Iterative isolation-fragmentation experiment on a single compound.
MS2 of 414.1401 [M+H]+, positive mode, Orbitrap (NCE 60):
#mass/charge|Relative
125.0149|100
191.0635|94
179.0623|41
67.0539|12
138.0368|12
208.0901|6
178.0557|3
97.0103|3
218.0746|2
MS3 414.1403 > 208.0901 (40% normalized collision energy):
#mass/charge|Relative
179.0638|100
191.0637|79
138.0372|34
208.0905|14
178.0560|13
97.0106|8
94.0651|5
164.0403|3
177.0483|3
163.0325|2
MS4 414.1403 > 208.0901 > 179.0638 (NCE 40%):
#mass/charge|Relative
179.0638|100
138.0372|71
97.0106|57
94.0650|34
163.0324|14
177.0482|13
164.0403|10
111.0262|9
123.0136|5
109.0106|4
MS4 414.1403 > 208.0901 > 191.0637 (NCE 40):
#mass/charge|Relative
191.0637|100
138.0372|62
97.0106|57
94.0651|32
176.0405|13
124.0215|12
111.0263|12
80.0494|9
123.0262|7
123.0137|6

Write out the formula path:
C22H25ClN3OS+ -(C12H11ClO)-> C10H14N3S+ -(CH3N)-> C9H11N2S+
C22H25ClN3OS+ -(C12H11ClO)-> C10H14N3S+ -(H3N)-> C10H11N2S+
Deduce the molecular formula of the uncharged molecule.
C22H24ClN3OS
2D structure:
Cn1cc(-c2cccs2)nc1CCNC(=O)C1(c2ccc(Cl)cc2)CCCC1
